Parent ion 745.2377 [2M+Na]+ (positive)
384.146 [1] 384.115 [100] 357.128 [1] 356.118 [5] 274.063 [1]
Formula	C18H17F2N3O3
Instrument	Bruker timsTOF Pro 2
Collision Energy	60 eV
Ccs	256.7
